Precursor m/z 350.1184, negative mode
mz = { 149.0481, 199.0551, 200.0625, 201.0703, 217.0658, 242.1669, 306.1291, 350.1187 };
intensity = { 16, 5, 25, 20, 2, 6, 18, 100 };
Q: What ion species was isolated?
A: [M-H]-
Q: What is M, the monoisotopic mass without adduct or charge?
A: 351.1253
Q: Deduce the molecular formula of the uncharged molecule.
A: C16H21N3O4S
Q: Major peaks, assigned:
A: 306.1291 C15H20N3O2S-, 201.0703 C8H13N2O2S-, 200.0625 C8H12N2O2S-
Q: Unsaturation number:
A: 8
Q: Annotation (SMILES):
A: CCc1nn(C)c(CC)c1S(=O)(=O)N(C)c1ccc(C(=O)O)cc1
Q: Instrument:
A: Bruker timsTOF Pro 2
Q: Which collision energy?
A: 20 eV
Q: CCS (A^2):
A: 184.5
